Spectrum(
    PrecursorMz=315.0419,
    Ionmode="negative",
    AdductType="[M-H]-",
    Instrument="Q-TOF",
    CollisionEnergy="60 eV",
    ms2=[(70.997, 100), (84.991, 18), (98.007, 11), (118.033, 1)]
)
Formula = C13H11F3N2O2S
Fragments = 98.007 C4H4NS-; 84.991 CF3O-
Smiles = Cc1ncsc1C(=O)NCc1ccccc1OC(F)(F)F
